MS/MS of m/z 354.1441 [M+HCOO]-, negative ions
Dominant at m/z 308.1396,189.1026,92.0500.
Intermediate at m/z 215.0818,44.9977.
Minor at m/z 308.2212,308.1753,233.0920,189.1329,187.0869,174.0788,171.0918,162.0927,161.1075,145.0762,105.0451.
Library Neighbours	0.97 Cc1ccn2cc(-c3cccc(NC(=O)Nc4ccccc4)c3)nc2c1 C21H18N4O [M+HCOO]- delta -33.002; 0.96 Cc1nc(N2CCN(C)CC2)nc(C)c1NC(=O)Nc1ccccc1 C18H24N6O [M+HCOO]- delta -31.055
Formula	C18H19N3O2
Groups	lactam, urea, benzene ring
Smiles	Cc1ccc(NC(=O)Nc2ccccc2)cc1N1CCCC1=O
Instrument	Orbitrap ID-X
Collision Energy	merged NCE 15/20/60
